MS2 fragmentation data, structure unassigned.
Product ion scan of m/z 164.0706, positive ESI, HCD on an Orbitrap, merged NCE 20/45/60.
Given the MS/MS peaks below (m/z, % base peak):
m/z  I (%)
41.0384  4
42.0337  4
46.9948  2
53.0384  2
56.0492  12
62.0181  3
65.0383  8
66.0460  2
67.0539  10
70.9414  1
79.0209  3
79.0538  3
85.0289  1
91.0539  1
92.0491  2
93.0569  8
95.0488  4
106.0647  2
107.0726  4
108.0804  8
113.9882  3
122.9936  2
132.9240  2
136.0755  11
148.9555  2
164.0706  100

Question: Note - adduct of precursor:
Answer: [M+H-H2O]+
Question: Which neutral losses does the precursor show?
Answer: CO (carbon monoxide) to 136.0755
Question: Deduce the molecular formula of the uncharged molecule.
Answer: C9H11NO3
Question: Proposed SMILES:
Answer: CC1CCc2onc(C(=O)O)c2C1
